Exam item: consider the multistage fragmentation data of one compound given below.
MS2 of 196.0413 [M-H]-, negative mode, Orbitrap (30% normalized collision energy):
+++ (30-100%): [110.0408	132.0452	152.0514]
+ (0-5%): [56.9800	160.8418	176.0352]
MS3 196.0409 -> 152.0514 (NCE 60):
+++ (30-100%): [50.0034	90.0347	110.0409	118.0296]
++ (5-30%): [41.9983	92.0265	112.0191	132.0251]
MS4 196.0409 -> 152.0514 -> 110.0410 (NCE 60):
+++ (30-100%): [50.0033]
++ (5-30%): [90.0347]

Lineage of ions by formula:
C9H7FNO3- -(CO2)-> C8H7FNO- -(C2H2O)-> C6H5FN-
- Give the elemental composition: C9H8FNO3
- Candidate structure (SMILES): CC(=O)Nc1cc(C(=O)O)ccc1F
- Can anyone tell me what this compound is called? 3-acetamido-4-fluorobenzoic acid
